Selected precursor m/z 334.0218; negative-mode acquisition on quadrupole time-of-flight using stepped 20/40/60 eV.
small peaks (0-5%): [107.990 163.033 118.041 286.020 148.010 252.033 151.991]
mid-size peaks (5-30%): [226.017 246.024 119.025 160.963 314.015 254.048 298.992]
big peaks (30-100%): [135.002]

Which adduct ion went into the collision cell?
[M-H]-
Monoisotopic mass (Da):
335.0295
Which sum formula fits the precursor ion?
C15H10ClFN3OS-
Major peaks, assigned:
314.015 C15H9ClN3OS-; 298.992 C14H6ClN3OS-; 135.002 C6H3N2S-; 107.990 C5H2NS-
What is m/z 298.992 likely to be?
C14H6ClN3OS-
What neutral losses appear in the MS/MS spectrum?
FH (hydrogen fluoride) to 314.015
What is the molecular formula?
C15H11ClFN3OS
What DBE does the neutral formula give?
11
Key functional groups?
amide; nitrile; thioether; benzene ring; pyridine; aryl fluoride; aryl chloride
What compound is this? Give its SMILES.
CC(Sc1cc(C#N)ccn1)C(=O)Nc1cc(Cl)ccc1F
